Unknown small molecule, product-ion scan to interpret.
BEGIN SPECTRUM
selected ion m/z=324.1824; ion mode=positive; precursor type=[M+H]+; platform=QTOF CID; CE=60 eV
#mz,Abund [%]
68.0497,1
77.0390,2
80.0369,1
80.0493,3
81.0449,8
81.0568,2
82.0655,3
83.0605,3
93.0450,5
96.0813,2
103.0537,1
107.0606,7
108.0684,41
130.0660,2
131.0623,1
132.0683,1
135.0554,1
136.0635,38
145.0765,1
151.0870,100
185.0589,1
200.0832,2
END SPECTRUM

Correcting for [M+H]+, the parent compound comes out at 324.1824 - 1.0073 = 323.1751 Da.
10 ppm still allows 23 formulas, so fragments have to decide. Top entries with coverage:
C18H21N5O +1.6 ppm, 100%
C15H22FN5O2 -1.9 ppm, 99%
C16H26N3O2P -3.5 ppm, 99%
C17H26ClN3O -4.1 ppm, 99%
Rather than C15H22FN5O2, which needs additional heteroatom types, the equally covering C18H21N5O is selected (+1.6 ppm, RDBE 11).
Fragments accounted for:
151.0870 C8H11N2O+, loss of C10H11N3
108.0684 C6H8N2+, loss of C12H14N3O
107.0606 C6H7N2+, loss of C12H15N3O
93.0450 C5H5N2+, loss of C13H17N3O
81.0449 C4H5N2+, loss of C14H17N3O
The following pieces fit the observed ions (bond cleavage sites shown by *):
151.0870 *C(=O)c1cc(C(C)C)n(C)n1
Our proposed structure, n1(-c2ccccc2)ncc(C)c1NC(=O)c1cc(C(C)C)n(C)n1, matches the formula C18H21N5O.
